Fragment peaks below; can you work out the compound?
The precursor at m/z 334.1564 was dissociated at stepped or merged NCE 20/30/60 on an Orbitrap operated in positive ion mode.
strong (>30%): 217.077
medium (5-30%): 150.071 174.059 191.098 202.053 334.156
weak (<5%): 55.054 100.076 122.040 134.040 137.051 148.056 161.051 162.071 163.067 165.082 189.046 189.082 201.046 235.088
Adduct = [M+H]+
Neutral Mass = 333.1489
Fragments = 217.077 C12H10FN2O+; 202.053 C11H7FN2O+; 191.098 C11H12FN2+; 174.059 C10H7FN2+; 100.076 C5H10NO+
Formula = C17H20FN3O3
Rdbe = 9
Smiles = CCc1c(C(=O)NCC(C)CC(=O)O)cnn1-c1ccc(F)cc1
